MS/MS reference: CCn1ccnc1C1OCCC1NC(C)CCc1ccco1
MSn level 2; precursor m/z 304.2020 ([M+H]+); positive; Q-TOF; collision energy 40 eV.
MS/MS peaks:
81.0340   1.00 C5H5O+ / 109.0765   0.76 C6H9N2+ / 127.0870   0.27 C6H11N2O+ / 137.0713   0.39 C7H9N2O+ / 137.1077   0.42 C8H13N2+ / 164.1183   0.29 C9H14N3+ / 165.1028   0.45 C9H13N2O+
Collision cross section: 169.7
